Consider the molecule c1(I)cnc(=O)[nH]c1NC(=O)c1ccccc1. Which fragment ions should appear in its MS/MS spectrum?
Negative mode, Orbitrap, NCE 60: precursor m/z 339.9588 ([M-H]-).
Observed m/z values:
Tall, over 30%: 126.9051. Medium, 5 to 30%: 41.9983 / 65.0143 / 145.0409 / 184.0518 / 192.9270 / 212.0469. Short, up to 5%: 169.0410.
